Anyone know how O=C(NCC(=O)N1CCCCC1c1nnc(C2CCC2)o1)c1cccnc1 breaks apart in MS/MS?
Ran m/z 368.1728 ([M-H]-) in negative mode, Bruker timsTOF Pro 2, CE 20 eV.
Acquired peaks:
strong (>30%): 269.105 286.131 [C14H16N5O2-] 368.173 [C19H22N5O3-]
medium (5-30%): 98.062 [C5H8NO-] 121.040 [C6H5N2O-] 122.024 [C6H4NO2-] 186.031
weak (<5%): 161.035 [C8H5N2O2-]
CCS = 189.3
